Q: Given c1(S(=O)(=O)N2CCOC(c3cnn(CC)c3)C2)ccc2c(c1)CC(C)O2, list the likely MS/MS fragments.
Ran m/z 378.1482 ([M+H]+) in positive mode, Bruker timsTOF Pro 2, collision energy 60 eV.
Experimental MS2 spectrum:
77.0387:383[C6H5+] 79.0545:523[C6H7+] 103.0546:409[C8H7+] 105.0706:393[C8H9+] 107.0609:250[C6H7N2+] 109.0766:236[C6H9N2+] 121.0762:227[C7H9N2+] 123.0921:327[C7H11N2+] 125.0716:410[C6H9N2O+] 133.0653:999[C9H9O+] 149.0604:523 150.1034:717[C8H12N3+]
CCS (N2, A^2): 192.6
